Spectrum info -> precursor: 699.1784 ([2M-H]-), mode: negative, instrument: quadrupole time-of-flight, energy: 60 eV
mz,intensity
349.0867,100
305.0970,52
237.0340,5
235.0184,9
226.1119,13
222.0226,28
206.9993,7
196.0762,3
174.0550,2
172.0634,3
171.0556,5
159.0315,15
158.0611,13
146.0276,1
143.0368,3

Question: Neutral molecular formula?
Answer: C16H18N2O5S
Question: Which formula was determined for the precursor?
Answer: C32H35N4O10S2-
Question: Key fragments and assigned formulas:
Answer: 237.0340 C10H9N2O3S-; 235.0184 C10H7N2O3S-; 158.0611 C10H8NO-
Question: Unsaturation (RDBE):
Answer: 9
Question: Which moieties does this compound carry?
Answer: carboxylic acid, methoxy, sulfonamide, benzene ring, pyridine, piperidine
Question: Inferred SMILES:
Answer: COc1ccc(S(=O)(=O)N2CCC(C(=O)O)CC2)c2ncccc12
Question: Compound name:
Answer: 1-[(5-methoxyquinolin-8-yl)sulfonyl]piperidine-4-carboxylic acid
